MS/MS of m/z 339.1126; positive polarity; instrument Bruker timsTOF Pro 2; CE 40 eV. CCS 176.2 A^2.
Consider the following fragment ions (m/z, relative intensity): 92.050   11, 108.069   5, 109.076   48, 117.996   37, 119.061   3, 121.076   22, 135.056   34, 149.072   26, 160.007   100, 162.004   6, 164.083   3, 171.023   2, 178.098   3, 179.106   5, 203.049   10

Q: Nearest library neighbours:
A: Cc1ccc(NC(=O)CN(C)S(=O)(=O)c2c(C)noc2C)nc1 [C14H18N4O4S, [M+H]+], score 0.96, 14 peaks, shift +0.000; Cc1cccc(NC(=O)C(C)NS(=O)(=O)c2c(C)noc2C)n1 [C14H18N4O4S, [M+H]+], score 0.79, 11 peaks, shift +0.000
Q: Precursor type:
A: [M+H]+
Q: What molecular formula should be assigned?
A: C14H18N4O4S
Q: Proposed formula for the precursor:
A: C14H19N4O4S+
Q: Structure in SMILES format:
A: Cc1cccc(NC(=O)CN(C)S(=O)(=O)c2c(C)noc2C)n1
Q: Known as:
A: 2-(N-methyl-3,5-dimethyl-1,2-oxazole-4-sulfonamido)-N-(6-methylpyridin-2-yl)acetamide
